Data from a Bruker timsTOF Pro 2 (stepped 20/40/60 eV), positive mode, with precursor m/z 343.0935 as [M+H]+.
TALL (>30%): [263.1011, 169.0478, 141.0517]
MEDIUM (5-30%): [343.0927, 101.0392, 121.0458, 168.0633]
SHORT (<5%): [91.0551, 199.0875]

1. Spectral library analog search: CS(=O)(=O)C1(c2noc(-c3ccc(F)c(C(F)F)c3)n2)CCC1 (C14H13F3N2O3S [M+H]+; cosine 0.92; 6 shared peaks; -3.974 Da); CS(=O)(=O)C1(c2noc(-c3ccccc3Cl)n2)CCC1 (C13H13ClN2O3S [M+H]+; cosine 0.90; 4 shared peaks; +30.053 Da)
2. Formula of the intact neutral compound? C15H16F2N2O3S
3. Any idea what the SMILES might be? FC(C)(F)c1ccc(-c2nc(C3(S(C)(=O)=O)CCC3)no2)cc1
